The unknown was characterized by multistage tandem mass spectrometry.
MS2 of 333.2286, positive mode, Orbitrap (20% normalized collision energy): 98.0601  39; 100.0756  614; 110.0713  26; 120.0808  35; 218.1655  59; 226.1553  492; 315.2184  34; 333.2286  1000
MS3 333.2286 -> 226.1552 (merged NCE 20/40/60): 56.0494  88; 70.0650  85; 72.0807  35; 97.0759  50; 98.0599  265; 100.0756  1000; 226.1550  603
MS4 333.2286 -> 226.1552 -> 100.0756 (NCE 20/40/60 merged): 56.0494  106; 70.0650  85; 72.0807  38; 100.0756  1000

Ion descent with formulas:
C18H29N4O2+ -(C7H9N)-> C11H20N3O2+ -(C6H10N2O)-> C5H10NO+
Adduct	[M+H]+
Formula	C18H28N4O2
Smiles	Cc1cccc(CCN2CCN(C(=O)CN3CCOCC3)CC2)n1
